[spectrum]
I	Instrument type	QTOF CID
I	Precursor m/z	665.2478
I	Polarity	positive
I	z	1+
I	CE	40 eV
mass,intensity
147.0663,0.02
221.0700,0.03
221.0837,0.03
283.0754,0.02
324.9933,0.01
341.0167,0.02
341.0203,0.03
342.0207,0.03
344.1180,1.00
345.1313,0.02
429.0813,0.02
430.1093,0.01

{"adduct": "[2M+Na]+", "neutral_mass": "321.1289", "formula": "C16H17F2N3O2", "smiles": "Cc1noc(C2CCN(C(=O)CCc3ccc(F)cc3F)C2)n1"}
